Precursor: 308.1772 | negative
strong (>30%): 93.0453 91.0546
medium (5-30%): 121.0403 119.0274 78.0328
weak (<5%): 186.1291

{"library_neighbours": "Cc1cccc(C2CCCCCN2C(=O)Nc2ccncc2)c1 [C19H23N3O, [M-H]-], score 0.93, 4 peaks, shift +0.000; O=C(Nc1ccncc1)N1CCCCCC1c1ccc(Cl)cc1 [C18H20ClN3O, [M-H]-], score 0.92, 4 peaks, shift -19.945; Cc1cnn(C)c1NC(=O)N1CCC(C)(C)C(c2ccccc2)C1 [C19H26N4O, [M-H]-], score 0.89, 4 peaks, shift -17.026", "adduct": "[M-H]-", "formula": "C19H23N3O", "groups": "urea; benzene ring; pyridine; piperidine", "smiles": "N(C(=O)N1CCCC(C)C1c1ccc(C)cc1)c1ccncc1", "name": "3-methyl-2-(4-methylphenyl)-N-(pyridin-4-yl)piperidine-1-carboxamide", "instrument": "Bruker timsTOF Pro 2", "collision_energy": "60 eV", "ccs": "184.5"}
